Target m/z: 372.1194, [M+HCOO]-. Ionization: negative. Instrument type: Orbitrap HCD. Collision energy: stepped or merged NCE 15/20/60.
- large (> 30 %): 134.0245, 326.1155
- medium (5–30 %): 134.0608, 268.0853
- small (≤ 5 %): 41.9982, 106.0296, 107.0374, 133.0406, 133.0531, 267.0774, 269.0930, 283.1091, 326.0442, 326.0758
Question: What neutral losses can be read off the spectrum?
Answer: CH2O2 (formic acid from the adduct) to 326.1155
Question: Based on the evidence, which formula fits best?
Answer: C17H17N3O4
Question: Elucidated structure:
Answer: c1(C(=O)Nc2ccc(OCC(N)=O)cc2)cc(C2CC2)[nH]c(=O)c1
